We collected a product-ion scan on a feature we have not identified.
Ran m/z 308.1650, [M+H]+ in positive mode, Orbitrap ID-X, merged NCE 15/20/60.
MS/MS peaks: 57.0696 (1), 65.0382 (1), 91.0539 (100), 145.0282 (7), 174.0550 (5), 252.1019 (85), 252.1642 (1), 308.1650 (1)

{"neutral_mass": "307.1572", "precursor_ion": "C20H22NO2+", "fragments": "252.1019 C16H14NO2+, 174.0550 C10H8NO2+, 145.0282 C9H5O2+, 91.0539 C7H7+", "neutral_losses": "C4H8 (butene) to 252.1019", "diagnostic_ions": "91.0539 = benzyl/tropylium", "formula": "C20H21NO2", "rdbe": "11", "groups": "amide; benzene ring; furan", "smiles": "CC(C)(C)N(Cc1ccccc1)C(=O)c1cc2ccccc2o1"}
